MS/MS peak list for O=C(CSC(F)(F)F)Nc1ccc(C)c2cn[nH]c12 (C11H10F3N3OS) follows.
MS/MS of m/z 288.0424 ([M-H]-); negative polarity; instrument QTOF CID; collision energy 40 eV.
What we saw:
DOMINANT (> 30 %): [100.9678]
INTERMEDIATE (5–30 %): [146.0720 172.0511 184.0521 185.0588]
MINOR (≤ 5 %): [68.9957 74.9712 140.9620]
CCS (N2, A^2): 156.3
